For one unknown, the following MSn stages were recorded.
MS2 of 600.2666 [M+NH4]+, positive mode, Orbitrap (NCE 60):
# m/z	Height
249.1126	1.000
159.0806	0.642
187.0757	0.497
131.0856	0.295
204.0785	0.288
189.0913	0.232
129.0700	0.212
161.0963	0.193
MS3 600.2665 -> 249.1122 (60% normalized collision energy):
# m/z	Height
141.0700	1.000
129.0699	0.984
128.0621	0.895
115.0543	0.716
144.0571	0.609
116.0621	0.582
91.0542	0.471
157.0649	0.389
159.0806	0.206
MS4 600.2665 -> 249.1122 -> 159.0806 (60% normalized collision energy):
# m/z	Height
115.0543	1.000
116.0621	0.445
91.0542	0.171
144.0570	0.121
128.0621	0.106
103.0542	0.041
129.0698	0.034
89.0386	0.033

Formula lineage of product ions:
C28H42NO13+ -(C14H25NO9)-> C14H17O4+ -(C3H6O3)-> C11H11O+
What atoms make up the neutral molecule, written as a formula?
C28H38O13
Report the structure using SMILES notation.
COc1cc(C2c3c(cc(OC)c(O)c3OC)CC(COC3OC(CO)C(O)C(O)C3O)C2CO)cc(OC)c1O
